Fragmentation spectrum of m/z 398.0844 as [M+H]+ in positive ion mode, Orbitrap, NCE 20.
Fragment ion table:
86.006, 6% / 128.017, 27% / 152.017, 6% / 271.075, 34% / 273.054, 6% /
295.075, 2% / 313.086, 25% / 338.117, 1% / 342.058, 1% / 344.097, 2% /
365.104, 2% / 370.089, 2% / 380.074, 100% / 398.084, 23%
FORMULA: C19H16ClN5OS
SMILES: CC(O)(C#Cc1ccc2c(c1)N(c1nc(N)ncc1Cl)CC2)c1nccs1
